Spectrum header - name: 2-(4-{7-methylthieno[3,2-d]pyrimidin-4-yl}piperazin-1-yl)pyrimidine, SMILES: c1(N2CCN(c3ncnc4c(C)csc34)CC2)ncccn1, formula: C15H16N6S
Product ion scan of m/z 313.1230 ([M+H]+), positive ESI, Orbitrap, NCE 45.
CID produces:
- INTENSE, > 30 %: 192.0589 / 148.0867
- MODERATE, 5–30 %: 313.1229 / 165.0480 / 149.0820 / 122.0711
